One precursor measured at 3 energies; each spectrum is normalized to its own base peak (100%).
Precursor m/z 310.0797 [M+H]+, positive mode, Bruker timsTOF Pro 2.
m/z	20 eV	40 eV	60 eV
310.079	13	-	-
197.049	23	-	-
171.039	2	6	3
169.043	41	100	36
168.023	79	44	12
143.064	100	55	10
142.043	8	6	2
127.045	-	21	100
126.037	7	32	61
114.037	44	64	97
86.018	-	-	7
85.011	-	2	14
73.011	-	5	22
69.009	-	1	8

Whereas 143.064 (C6H11N2S+) is the most intense fragment under gentle conditions, 127.045 (C6H9NS+) prevails under harsh ones.
fragments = 197.049 C7H9N4OS+, 169.043 C7H9N2OS+, 168.023 C6H6N3OS+, 143.064 C6H11N2S+, 127.045 C6H9NS+, 126.037 C6H8NS+, 114.037 C5H8NS+
formula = C12H15N5OS2
name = 1-(5-cyclopropyl-1,3,4-thiadiazol-2-yl)-3-[(2,4-dimethyl-1,3-thiazol-5-yl)methyl]urea
smiles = Cc1nc(C)c(CNC(=O)Nc2nnc(C3CC3)s2)s1
